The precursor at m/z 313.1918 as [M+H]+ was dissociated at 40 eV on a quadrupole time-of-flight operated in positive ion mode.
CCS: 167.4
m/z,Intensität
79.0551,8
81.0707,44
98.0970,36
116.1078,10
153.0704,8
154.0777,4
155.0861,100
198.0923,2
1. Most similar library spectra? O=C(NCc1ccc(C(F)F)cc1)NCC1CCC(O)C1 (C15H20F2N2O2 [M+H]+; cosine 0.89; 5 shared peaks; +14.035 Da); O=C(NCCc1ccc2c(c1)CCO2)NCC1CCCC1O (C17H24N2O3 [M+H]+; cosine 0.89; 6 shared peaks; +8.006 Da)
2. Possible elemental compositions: C11H26ClFN6O (+1.5 ppm), C19H24N2O2 (+2.4 ppm), C14H24F4N2O (+6.6 ppm), C13H29ClN2O4 (+9.4 ppm); 26 CHNOPSFCl formulas within 10 ppm
3. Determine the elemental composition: C19H24N2O2
4. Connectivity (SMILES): O=C(NCCc1cccc2ccccc12)NCC1CCCC1O
